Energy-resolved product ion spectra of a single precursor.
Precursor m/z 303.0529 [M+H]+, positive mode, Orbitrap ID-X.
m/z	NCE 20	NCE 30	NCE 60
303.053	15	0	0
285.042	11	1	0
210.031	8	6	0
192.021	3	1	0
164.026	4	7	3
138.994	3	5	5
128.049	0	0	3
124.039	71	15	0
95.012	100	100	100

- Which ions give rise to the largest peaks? 285.042 C15H10ClN2O2+, 124.039 C6H6NO2+, 95.012 C5H3O2+
- Molecular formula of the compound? C15H11ClN2O3
- What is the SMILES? O=C(NCc1cc(-c2ccc(Cl)cc2)on1)c1ccco1
